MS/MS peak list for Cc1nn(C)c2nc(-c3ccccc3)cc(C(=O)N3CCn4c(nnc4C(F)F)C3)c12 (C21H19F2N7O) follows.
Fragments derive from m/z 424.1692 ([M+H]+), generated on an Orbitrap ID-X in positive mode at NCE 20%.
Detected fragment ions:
abundant, > 30 %: 424.1692 [C21H20F2N7O+]
less abundant, 5–30 %: 250.0970 [C15H12N3O+]
